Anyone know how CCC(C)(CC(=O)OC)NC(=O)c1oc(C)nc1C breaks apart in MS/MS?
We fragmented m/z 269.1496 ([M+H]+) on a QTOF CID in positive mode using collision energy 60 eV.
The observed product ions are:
strong (>30%): 98.0608 [C5H8NO+]
medium (5-30%): 82.0293 [C4H4NO+] 96.0445 [C5H6NO+] 124.0406 [C6H6NO2+] 141.0666 [C6H9N2O2+]
weak (<5%): 70.0664 [C4H8N+]
Collision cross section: 166.4
